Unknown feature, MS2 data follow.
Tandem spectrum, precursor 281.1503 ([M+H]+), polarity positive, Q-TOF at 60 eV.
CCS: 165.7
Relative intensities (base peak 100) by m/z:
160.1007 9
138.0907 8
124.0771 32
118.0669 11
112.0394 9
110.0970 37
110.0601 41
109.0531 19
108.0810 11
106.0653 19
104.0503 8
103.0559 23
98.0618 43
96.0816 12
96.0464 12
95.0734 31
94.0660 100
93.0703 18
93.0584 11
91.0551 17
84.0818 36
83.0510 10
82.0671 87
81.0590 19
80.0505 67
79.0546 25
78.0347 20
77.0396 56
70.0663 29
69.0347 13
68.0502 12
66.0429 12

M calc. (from [M+H]+): 281.1503 - 1.0073 = 280.1430 Da
Formula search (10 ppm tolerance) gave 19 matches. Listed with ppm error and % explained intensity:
C15H16N6 -2.2 ppm, 85%
C14H20N2O4 +2.6 ppm, 98%
C12H17FN6O -6.3 ppm, 99%
C14H21ClN4 -8.7 ppm, 85%
Result: C14H20N2O4 (+2.6 ppm, RDBE 6). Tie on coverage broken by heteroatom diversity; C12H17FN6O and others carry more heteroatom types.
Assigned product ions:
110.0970 C7H12N+, loss of C7H9NO4
110.0601 C6H8NO+, loss of C8H13NO3
98.0618 C5H8NO+, loss of C9H13NO3
94.0660 C6H8N+, loss of C8H13NO4
84.0818 C5H10N+, loss of C9H11NO4
82.0671 C5H8N+, loss of C9H13NO4
80.0505 C5H6N+, loss of C9H15NO4
Assigned: 1-[2-(3,5-diethyl-1,2-oxazol-4-yl)acetyl]pyrrolidine-3-carboxylic acid / C14H20N2O4 / O=C(Cc1c(CC)noc1CC)N1CCC(C(=O)O)C1
